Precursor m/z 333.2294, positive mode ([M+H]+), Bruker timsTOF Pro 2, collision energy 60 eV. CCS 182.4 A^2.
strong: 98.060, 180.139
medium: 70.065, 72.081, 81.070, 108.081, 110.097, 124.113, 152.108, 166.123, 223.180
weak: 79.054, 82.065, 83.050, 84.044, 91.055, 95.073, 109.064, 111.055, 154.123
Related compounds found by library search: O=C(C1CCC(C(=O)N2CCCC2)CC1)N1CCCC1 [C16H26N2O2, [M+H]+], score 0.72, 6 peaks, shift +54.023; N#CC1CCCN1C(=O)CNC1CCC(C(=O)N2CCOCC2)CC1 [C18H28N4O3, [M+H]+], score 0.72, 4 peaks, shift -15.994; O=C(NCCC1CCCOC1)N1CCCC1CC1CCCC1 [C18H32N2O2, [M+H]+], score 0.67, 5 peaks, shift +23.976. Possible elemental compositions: C11H28N10S (+0.6 ppm), C18H28N4O2 (+2.7 ppm), C18H36OS2 (+4.1 ppm), C15H32N4O2S (-7.4 ppm); 14 CHNOPSFCl formulas within 10 ppm. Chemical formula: C18H28N4O2. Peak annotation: 180.139 C11H18NO+; 166.123 C10H16NO+; 152.108 C9H14NO+; 124.113 C8H14N+; 108.081 C7H10N+; 98.060 C5H8NO+; 81.070 C6H9+; 72.081 C4H10N+. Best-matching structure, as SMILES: C(C)(c1nc(C)cc(O)n1)N1CCC(CC(=O)N2CCCC2)CC1.
